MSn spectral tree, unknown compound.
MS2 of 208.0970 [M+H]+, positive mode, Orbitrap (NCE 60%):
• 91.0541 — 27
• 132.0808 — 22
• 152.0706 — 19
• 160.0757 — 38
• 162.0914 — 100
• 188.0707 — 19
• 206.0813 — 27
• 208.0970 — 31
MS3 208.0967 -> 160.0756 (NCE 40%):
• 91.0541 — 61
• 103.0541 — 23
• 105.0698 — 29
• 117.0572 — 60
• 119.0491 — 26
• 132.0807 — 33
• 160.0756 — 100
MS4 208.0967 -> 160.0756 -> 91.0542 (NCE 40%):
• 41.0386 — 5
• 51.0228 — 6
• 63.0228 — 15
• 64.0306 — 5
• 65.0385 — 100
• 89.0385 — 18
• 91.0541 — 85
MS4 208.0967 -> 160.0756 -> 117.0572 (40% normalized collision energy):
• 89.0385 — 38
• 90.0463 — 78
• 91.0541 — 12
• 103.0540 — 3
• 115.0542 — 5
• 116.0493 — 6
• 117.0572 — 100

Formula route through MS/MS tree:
C11H14NO3+ -(CH4O2)-> C10H10NO+ -(C2H3O)-> C8H7N+
FORMULA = C11H13NO3
NAME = 2-methyl-1-oxo-1,2,5,6,7,8-hexahydroisoquinoline-4-carboxylic acid
SMILES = Cn1cc(C(=O)O)c2c(c1=O)CCCC2
